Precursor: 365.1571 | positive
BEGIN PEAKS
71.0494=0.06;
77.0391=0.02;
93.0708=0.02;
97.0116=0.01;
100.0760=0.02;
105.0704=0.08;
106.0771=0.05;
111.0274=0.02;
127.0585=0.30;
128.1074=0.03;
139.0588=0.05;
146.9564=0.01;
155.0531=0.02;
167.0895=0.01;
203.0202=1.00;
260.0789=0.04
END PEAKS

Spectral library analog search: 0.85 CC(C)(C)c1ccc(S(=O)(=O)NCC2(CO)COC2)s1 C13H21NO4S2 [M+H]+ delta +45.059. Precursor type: [M+NH4]+. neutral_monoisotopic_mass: 347.1225. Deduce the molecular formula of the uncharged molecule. C15H25NO4S2. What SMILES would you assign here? CC(COC1CCOC1)NS(=O)(=O)c1ccc(C(C)(C)C)s1. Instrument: Bruker timsTOF Pro 2. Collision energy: 40 eV. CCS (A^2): 270.4.
